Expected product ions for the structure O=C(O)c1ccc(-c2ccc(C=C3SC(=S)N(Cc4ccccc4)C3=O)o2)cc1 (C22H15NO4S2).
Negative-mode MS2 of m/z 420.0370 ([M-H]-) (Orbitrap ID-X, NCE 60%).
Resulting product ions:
strong (>30%): 57.975
medium (5-30%): 201.991 229.986
weak (<5%): 61.988 197.045 228.979
